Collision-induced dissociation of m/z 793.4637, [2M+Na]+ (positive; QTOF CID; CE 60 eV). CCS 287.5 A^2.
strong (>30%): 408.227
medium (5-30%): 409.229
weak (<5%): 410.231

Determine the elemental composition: C22H31N3O3. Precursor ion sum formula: C44H62N6NaO6+. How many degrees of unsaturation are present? 9.
